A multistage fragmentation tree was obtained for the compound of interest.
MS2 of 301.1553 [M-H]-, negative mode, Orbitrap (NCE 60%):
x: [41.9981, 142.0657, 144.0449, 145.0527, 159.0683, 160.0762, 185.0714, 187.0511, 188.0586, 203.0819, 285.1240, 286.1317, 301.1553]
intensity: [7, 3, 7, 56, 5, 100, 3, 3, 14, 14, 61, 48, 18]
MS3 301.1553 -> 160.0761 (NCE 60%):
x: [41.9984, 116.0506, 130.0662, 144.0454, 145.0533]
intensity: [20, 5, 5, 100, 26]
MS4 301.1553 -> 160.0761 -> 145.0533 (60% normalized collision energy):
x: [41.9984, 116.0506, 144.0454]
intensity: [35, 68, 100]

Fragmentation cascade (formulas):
C17H21N2O3- -(C7H11NO2)-> C10H10NO- -(CH3)-> C9H7NO-
{"formula": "C17H22N2O3", "smiles": "C1(=O)Nc2ccc(C(=O)NC3CCC(O)CC3)cc2C1(C)C"}
